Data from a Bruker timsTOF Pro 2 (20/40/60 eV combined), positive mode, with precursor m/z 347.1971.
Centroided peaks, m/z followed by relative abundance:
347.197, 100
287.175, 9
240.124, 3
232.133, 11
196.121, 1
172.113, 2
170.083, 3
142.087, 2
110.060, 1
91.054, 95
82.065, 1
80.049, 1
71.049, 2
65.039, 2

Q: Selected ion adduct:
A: [M+H]+
Q: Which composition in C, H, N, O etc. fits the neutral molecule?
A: C19H26N2O4
Q: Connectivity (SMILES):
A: COC(=O)C1(NC(=O)C2CCCO2)CCCN(Cc2ccccc2)C1
